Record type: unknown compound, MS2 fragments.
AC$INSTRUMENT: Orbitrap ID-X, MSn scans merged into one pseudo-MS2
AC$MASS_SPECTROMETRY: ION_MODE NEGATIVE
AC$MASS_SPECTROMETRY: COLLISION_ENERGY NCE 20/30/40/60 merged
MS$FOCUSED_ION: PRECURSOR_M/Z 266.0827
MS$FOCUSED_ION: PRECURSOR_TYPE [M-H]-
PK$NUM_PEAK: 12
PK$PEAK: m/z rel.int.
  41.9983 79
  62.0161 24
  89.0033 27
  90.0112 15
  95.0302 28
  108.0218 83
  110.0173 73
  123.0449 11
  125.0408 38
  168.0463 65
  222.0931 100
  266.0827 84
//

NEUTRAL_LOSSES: CO2 (carbon dioxide) to 222.0931. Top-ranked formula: C13H14FNO4. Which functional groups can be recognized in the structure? carboxylic acid; amide; methoxy; benzene ring; pyrrolidine; aryl fluoride. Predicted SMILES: COc1cc(C(=O)N2CCC(C(=O)O)C2)ccc1F.
